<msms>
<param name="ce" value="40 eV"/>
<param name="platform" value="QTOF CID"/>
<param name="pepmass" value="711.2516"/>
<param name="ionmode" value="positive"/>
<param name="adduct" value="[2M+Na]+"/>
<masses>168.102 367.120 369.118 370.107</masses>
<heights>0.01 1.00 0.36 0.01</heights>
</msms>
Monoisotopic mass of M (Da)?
344.1303
Give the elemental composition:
C16H22ClFN2O3
Connectivity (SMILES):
CC(O)CC1COCCN1C(=O)NCCc1c(F)cccc1Cl
